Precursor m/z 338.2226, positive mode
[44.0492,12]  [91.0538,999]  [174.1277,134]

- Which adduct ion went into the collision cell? [M+H]+
- Which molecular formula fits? C21H27N3O
- For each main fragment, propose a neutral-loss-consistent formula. 174.1277 C12H16N+, 91.0538 C7H7+
- Connectivity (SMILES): Cc1cc(OC2CN(C3CCN(Cc4ccccc4)CC3)C2)ccn1
- Instrument: Orbitrap ID-X
- Which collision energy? NCE 60%
